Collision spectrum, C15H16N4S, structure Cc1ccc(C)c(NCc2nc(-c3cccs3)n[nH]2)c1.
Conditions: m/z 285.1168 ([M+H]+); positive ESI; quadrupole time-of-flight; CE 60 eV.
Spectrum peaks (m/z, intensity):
ProductMz, INTENSITY, assignment
77.0388, 114, C6H5+
79.0542, 90, 
103.0541, 79, C8H7+
105.0699, 93, C8H9+
106.0654, 773, C7H8N+
110.0061, 999, 
120.0812, 436, C8H10N+
121.0885, 193, C8H11N+
125.0171, 64, 
134.0971, 55, C9H12N+
152.0282, 53, C6H6N3S+
